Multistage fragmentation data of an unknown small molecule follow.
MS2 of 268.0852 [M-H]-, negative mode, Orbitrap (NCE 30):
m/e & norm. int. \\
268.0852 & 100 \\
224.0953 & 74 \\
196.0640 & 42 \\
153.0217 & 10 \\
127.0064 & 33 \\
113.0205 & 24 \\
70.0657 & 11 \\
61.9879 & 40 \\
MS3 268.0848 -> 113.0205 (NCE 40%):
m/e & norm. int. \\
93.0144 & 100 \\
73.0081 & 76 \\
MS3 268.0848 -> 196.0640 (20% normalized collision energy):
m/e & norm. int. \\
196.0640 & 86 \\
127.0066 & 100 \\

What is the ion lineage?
C12H15ClN3O2- -(C3H4O2)-> C9H11ClN3-
Suggest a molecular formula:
C12H16ClN3O2
Write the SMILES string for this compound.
CC(C(=O)O)N1CCN(c2ccc(Cl)cn2)CC1
